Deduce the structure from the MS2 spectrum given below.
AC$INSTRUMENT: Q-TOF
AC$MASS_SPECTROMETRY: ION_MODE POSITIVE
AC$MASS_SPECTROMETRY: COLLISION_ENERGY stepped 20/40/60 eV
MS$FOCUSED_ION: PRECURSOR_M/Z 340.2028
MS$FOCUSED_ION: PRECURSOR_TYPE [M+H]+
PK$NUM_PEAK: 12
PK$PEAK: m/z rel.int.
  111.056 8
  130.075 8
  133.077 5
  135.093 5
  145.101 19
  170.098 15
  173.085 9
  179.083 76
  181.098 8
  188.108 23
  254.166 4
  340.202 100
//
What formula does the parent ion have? C20H26N3O2+. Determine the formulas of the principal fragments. 188.108 C12H14NO+; 179.083 C9H11N2O2+; 173.085 C11H11NO+; 170.098 C12H12N+; 145.101 C11H13+. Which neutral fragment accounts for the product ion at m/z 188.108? C8H12N2O. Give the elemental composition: C20H25N3O2. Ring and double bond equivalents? 10. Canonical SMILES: Cc1cc(C)c2c(c1)CN(C(=O)C1CCOC1c1nccn1C)CC2. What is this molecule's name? 5,7-dimethyl-2-[(2R,3R)-2-(1-methyl-1H-imidazol-2-yl)oxolane-3-carbonyl]-1,2,3,4-tetrahydroisoquinoline.
